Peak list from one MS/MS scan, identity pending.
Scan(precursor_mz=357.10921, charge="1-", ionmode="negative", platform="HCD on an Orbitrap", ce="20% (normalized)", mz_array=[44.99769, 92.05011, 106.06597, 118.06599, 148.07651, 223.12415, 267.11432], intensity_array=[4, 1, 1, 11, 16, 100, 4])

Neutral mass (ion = [M+HCOO]-): 357.10921 - 44.9982 = 312.1110 Da.
Elemental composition C17H16N2O4 (0.0 ppm, RDBE 11), picked from 25 formulas within 5 ppm.
Diagnostic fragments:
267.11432 C16H15N2O2-, loss of C2H2O4
223.12415 C15H15N2-, loss of C3H2O6
148.07651 C9H10NO-, loss of C9H7NO5
118.06599 C8H8N-, loss of C10H9NO6
44.99769 CHO2-, loss of C17H16N2O4
Suggested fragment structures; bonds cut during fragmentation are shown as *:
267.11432 *C(COC(=O)Nc1ccccc1)CN(*)c1ccccc1
The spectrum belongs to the C17H16N2O4 compound c1cccc(N2CC(COC(=O)Nc3ccccc3)OC2=O)c1.
